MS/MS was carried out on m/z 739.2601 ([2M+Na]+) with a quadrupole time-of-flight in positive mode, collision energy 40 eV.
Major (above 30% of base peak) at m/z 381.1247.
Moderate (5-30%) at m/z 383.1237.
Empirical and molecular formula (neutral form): C19H22N2O3S. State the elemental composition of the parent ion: C38H44N4NaO6S2+.
